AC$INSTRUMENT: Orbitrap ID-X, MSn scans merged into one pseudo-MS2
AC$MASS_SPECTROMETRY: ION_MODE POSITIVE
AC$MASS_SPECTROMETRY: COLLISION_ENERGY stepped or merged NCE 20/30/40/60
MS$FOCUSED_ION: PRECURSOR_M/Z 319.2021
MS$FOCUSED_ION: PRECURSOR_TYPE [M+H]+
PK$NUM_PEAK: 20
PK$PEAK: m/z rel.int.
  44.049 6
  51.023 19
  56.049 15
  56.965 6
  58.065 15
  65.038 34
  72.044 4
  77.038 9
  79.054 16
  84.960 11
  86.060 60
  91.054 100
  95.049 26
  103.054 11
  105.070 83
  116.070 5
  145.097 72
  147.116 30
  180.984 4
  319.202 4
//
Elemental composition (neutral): C18H26N2O3. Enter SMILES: CNC(=O)C1CN(C(=O)C(Cc2ccccc2)C(C)C)CCO1.
